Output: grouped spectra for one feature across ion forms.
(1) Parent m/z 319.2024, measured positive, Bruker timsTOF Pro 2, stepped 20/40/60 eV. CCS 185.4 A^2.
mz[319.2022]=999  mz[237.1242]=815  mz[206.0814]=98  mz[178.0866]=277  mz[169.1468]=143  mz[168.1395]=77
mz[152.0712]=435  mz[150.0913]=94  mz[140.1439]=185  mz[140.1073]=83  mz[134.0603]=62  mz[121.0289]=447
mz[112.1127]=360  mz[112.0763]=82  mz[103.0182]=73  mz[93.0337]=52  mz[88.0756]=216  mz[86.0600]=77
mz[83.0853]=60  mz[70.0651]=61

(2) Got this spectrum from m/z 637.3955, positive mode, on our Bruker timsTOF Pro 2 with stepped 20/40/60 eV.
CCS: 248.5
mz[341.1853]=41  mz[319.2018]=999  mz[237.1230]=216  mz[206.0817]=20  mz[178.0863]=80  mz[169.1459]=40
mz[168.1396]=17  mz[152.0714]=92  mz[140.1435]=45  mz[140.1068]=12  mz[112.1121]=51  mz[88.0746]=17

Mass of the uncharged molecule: 318.1951 from 319.2024 as [M+H]+; 318.1941 from 637.3955 as [2M+H]+.
formula	C18H26N2O3
fragments	from the [M+H]+ precursor, 237.1242 C12H17N2O3+; 178.0866 C10H12NO2+; 152.0712 C8H10NO2+; 121.0289 C7H5O2+; 112.1127 C7H14N+
smiles	CNC(=O)c1ccc(OC(C)C(=O)N(C)C2CCCCC2)cc1
name	4-{1-[cyclohexyl(methyl)carbamoyl]ethoxy}-N-methylbenzamide
